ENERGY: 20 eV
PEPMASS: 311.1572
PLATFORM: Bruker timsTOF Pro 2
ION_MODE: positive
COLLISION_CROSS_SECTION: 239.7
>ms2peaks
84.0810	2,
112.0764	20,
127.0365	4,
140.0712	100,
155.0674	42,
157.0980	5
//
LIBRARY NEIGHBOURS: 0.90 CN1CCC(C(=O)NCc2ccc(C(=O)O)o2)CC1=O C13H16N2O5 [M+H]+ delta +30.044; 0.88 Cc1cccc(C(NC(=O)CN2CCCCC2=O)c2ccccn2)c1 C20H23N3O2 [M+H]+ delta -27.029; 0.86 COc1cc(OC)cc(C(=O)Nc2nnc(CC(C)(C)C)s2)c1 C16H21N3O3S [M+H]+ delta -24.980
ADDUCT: [M+H]+
NEUTRAL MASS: 310.1493
FORMULA: C16H20F2N2O2
PRECURSOR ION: C16H21F2N2O2+
FRAGMENTS: 157.0980 C7H13N2O2+, 155.0674 C9H9F2+, 140.0712 C7H10NO2+, 112.0764 C6H10NO+
GROUPS: amide; lactam; benzene ring; aryl fluoride
NAME: N-[2-(3,4-difluorophenyl)propan-2-yl]-2-(2-oxopiperidin-1-yl)acetamide
SMILES: CC(C)(NC(=O)CN1CCCCC1=O)c1ccc(F)c(F)c1
